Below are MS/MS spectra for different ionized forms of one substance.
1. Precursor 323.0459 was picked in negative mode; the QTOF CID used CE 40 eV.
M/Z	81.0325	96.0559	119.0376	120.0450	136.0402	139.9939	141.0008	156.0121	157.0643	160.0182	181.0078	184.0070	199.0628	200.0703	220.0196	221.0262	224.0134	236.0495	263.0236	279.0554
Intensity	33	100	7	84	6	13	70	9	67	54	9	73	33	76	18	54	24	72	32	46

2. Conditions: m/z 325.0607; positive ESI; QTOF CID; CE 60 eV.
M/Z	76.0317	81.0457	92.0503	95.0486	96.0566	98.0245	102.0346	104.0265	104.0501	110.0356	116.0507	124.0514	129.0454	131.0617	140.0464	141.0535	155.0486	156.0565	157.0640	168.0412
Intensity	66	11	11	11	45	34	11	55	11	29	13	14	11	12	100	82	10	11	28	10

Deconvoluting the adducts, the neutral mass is 324.0532 from 323.0459 as [M-H]-; 324.0534 from 325.0607 as [M+H]+.
Which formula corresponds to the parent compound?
C12H12N4O5S
Assign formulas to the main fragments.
from the [M-H]- precursor, 236.0495 C10H10N3O2S-, 184.0070 C7H6NO3S-, 141.0008 C6H5O2S-, 120.0450 C7H6NO-, 96.0559 C4H6N3-
Assigned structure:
Cn1nc(NS(=O)(=O)c2cccc(C(N)=O)c2)cc1C(=O)O
